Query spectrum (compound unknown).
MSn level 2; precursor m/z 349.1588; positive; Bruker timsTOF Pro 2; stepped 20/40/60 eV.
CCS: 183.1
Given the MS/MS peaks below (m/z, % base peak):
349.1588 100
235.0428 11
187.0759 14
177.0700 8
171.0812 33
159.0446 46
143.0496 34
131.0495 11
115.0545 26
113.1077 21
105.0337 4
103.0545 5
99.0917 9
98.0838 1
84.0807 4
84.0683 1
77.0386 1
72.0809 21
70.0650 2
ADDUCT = [M+H]+
FORMULA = C18H24N2O3S
SMILES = c1cccc2c(OCC)ccc(S(=O)(=O)N3CCN(CC)CC3)c12
